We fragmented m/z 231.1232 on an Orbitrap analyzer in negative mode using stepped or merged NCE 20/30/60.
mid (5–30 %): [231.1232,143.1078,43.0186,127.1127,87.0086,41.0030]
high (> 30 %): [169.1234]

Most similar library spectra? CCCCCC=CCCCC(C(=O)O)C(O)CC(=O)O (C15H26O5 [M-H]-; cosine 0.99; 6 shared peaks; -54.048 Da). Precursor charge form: [M-H]-. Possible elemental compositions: C11H20O5 (-2.6 ppm), C7H16F4N4 (-2.7 ppm), C12H21FOS (+3.3 ppm). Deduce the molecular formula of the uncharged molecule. C11H20O5. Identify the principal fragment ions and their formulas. 169.1234 C10H17O2-; 143.1078 C8H15O2-; 127.1127 C8H15O-; 87.0086 C3H3O3-; 43.0186 C2H3O-. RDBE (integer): 2. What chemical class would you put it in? Organic acids and derivatives > Hydroxy acids and derivatives > Medium-chain hydroxy acids and derivatives. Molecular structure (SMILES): CCCCCCC(C(=O)O)C(O)CC(=O)O.
